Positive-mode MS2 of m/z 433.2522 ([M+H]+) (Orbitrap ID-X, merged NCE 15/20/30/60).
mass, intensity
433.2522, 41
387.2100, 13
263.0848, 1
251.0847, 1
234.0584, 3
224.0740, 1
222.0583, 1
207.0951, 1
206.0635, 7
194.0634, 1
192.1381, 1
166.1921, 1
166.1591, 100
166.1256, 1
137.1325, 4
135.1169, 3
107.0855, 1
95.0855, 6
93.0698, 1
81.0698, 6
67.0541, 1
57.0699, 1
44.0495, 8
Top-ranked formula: C24H36N2O3S
Give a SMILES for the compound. CCOC(=O)c1c(NC(=O)CN2CC3(C)CC2CC(C)(C)C3)sc2c1CCC(C)C2
